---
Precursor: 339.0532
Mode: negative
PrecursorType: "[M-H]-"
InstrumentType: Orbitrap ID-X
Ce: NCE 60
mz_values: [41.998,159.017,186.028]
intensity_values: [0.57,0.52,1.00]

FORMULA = C14H11F3N4OS
SMILES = n1nc(CNC(=O)Cc2ccsc2)n2ccc(C(F)(F)F)cc12
